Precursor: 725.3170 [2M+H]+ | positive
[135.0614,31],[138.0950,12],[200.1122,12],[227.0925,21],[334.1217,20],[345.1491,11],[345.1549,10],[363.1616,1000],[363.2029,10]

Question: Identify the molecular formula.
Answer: C21H19FN4O
Question: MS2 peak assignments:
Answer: 363.1616 C21H20FN4O+
Question: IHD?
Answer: 14
Question: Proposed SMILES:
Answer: n1[nH]c(-c2cccc(NC(=O)C3(c4cccc(F)c4)CC3)c2)nc1C1CC1
Question: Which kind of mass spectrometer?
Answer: Bruker timsTOF Pro 2
Question: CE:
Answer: 60 eV
Question: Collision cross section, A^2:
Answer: 274.9
